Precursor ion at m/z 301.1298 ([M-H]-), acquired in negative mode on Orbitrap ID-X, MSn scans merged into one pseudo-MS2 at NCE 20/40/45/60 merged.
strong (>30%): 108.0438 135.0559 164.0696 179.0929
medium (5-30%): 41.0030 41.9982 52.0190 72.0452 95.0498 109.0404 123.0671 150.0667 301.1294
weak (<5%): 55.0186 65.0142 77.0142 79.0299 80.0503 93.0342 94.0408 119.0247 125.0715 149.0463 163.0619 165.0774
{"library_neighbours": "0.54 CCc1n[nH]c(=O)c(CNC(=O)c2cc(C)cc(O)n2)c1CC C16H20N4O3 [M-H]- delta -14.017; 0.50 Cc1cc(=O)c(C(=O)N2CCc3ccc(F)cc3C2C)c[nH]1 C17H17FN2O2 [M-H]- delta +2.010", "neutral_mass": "302.1379", "candidate_formulas": "C10H18F4N4O2 (+1.6 ppm), C11H23FO8 (-2.1 ppm), C12H24F2O4S (+2.4 ppm), C15H18N4O3 (-2.7 ppm), C9H23ClN4O5 (+4.6 ppm); 16 CHNOPSFCl formulas within 5 ppm", "formula": "C15H18N4O3", "fragments": "179.0929 C8H11N4O-, 164.0696 C7H8N4O-, 135.0559 C7H7N2O-, 123.0671 C5H7N4-, 108.0438 C4H4N4-", "diagnostic_ions": "41.9982 = cyanate", "smiles": "Cc1cc(C(=O)Nc2nn(C)c3c2CC(C)C(=O)N3)c(C)o1"}
